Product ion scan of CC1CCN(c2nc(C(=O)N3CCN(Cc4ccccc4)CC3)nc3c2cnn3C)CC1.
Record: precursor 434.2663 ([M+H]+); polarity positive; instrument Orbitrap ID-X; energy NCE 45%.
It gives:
ProductMz	Rel. Int.
91.0539	100
161.1070	4
175.1228	3
248.1504	75
260.1505	5
299.1614	5
301.1770	69
327.1924	8
342.2032	29
391.2234	17
416.2549	26
434.2653	26
